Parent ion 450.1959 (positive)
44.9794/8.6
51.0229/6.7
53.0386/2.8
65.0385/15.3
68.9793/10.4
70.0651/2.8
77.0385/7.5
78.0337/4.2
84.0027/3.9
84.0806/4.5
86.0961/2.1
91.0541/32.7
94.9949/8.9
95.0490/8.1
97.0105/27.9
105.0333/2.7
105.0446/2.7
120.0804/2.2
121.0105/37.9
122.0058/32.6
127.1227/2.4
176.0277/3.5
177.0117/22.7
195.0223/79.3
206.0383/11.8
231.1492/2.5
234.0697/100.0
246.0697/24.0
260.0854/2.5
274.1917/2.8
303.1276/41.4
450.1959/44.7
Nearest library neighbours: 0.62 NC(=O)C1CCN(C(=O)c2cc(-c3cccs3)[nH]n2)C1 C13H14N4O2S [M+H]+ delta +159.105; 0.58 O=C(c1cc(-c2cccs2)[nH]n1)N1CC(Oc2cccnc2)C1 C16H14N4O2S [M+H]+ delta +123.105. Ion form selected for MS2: [M+H]+. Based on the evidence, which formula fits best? C24H27N5O2S. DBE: 14. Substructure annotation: amide; lactam; tertiary amine; benzene ring; thiophene; pyrazole. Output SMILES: O=C(c1cc(-c2cccs2)[nH]n1)N1CCCN(C2CCN(Cc3ccccc3)C2=O)CC1. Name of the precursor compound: 1-BENZYL-3-{4-[3-(THIOPHEN-2-YL)-1H-PYRAZOLE-5-CARBONYL]-1,4-DIAZEPAN-1-YL}PYRROLIDIN-2-ONE. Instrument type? Orbitrap ID-X, MSn scans merged into one pseudo-MS2. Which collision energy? NCE 20/40/45/60 merged.
